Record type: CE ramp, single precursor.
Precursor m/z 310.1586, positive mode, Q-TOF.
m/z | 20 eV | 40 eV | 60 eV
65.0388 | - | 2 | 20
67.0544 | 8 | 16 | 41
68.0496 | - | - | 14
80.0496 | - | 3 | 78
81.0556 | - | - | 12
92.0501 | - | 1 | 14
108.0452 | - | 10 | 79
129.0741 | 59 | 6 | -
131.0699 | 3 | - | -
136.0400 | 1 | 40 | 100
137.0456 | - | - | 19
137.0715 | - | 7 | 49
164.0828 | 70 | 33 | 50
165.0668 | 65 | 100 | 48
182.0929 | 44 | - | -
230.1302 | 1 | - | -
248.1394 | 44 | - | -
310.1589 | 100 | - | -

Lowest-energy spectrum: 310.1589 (C15H24N3O2S+) on top. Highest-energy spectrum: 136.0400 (C7H6NO2+) on top.
ADDUCT: [M+H]+
FRAGMENTS: 248.1394 C13H18N3O2+, 182.0929 C8H12N3O2+, 165.0668 C8H9N2O2+, 164.0828 C8H10N3O+, 137.0715 C7H9N2O+, 136.0400 C7H6NO2+, 129.0741 C7H13S+, 108.0452 C6H6NO+
FORMULA: C15H23N3O2S
SMILES: C1(NC(=O)c2c(C)c(C)nn(C)c2=O)CCC(SCC)C1
